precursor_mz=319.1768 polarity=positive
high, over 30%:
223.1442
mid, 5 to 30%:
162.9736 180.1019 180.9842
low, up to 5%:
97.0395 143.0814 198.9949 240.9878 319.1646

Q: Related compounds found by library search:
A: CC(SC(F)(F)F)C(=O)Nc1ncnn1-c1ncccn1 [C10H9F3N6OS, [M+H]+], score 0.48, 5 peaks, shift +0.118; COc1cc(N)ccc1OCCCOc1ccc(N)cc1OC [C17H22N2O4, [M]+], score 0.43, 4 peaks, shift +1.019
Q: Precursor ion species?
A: [M+H]+
Q: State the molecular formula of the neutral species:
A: C16H22N4O3
Q: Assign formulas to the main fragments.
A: 223.1442 C12H19N2O2+; 180.1019 C10H14NO2+; 97.0395 C4H5N2O+
Q: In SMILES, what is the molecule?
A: CN1CC(C(=O)NC2CCC(Oc3ncccn3)CC2)CC1=O
Q: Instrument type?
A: Orbitrap ID-X
Q: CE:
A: NCE 20%
